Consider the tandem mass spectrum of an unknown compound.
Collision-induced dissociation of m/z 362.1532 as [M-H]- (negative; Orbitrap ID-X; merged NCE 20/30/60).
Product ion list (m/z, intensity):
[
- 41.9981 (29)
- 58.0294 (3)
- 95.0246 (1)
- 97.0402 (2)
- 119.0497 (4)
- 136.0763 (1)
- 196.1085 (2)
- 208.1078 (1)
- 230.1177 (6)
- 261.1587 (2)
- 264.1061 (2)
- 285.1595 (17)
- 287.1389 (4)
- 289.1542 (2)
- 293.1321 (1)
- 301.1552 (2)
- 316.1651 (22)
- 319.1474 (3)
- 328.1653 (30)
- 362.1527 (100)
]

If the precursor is [M-H]-, then M = 362.1532 + 1.0073 = 363.1605 Da.
34 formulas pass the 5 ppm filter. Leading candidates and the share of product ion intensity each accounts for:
C18H25N3O3S -3.3 ppm, 97%
C9H27FN7O3PS -3.6 ppm, 92%
C10H27ClFN7O2S -4.1 ppm, 92%
Assigned: C18H25N3O3S; ppm error -3.3; rings + double bonds 8.
Annotated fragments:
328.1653 C18H22N3O3-, loss of hydrogen sulfide (H2S)
316.1651 C17H22N3O3-, loss of CH2S
285.1595 C17H21N2O2-, loss of CH3NOS
230.1177 C14H16NO2-, loss of C4H8N2OS
41.9981 CNO-, loss of C17H24N2O2S; cyanate
Substructure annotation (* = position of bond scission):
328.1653 *CC1NC(=O)NC1C(*)CCCCC(=O)NCCc1ccc(O)cc1
316.1651 *C(CCCCC(=O)NCCc1ccc(O)cc1)C1NC(=O)NC1*
230.1177 *C(*)CCCCC(=O)NCCc1ccc(O)cc1
The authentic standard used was Biotinyl tyramide, C18H25N3O3S, SMILES O=C(CCCCC1SCC2NC(=O)NC21)NCCc1ccc(O)cc1.
Which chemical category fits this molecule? Organoheterocyclic compounds / Biotin and derivatives
